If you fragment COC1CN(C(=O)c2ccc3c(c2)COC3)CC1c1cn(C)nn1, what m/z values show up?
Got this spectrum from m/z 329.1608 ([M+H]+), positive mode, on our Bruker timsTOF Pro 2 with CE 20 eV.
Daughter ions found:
147.045:100[C9H7O2+] 329.161:88[C17H21N4O3+] 126.092:14 181.108:6[C8H13N4O+] 119.049:5[C8H7O+] 269.128:3 91.054:2[C7H7+]
Ion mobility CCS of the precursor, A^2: 180.1
